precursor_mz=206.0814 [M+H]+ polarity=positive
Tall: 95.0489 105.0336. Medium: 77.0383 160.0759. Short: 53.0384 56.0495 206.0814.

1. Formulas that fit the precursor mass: C11H11NO3 (+1.1 ppm), C9H13F2NS (+2.2 ppm), C8H12FNO4 (-4.4 ppm)
2. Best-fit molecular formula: C11H11NO3
3. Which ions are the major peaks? 160.0759 C10H10NO+, 105.0336 C7H5O+, 77.0383 C6H5+, 56.0495 C3H6N+, 53.0384 C4H5+
4. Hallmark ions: 105.0336 = benzoyl, 77.0383 = phenyl
5. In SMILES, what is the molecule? O=C(O)C1CCN1C(=O)c1ccccc1
6. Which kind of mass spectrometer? Orbitrap ID-X
7. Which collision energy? NCE 20/30/60 merged
